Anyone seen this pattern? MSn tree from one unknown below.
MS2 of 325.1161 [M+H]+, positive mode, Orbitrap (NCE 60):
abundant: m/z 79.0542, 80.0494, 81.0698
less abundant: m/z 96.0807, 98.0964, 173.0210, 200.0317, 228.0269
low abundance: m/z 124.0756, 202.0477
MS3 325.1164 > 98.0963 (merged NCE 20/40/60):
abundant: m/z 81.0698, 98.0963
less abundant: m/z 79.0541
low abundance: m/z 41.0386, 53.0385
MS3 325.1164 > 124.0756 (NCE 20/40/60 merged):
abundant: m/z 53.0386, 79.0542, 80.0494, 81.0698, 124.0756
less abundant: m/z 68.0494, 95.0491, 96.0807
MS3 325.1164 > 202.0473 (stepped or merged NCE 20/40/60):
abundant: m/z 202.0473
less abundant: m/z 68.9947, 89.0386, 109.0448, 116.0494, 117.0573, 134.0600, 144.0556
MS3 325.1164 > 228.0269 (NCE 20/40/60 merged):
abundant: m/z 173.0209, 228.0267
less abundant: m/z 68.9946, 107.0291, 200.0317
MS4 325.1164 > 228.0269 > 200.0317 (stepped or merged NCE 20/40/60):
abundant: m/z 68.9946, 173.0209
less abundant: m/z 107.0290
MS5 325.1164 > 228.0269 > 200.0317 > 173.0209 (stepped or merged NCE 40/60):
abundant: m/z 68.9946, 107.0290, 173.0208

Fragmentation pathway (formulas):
C16H16F3N2O2+ -(C10H4F3NO2)-> C6H12N+
C16H16F3N2O2+ -(C9H6F3NO)-> C7H10NO+
C16H16F3N2O2+ -(C7H9NO)-> C9H7F3NO+
C16H16F3N2O2+ -(C6H11N)-> C10H5F3NO2+ -(CO)-> C9H5F3NO+ -(CHN)-> C8H4F3O+
Elemental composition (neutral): C16H15F3N2O2. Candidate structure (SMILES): O=C(c1cc2ccc(OC(F)(F)F)cc2[nH]1)N1CC2CCC1C2.
